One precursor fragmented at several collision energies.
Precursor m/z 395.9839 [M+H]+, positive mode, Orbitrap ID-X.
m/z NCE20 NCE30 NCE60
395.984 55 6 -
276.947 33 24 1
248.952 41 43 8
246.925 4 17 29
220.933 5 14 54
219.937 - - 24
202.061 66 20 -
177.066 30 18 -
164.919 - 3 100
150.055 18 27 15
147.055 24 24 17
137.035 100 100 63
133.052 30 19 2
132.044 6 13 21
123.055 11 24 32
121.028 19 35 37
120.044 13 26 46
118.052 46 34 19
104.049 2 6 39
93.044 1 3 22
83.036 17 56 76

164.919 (C3H2I+) becomes the base peak at high energy, while 137.035 (C6H5N2O2+) holds that role at low energy.
Which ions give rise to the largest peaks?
276.947 C7H6IN2O2+, 248.952 C6H6IN2O+, 220.933 C5H4INO+, 202.061 C10H8N3O2+, 177.066 C9H9N2O2+, 164.919 C3H2I+, 150.055 C8H8NO2+, 147.055 C8H7N2O+
Write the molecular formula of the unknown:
C14H10IN3O3
Tentative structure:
N#Cc1ccccc1OCC(=O)NN=Cc1ccc(I)o1
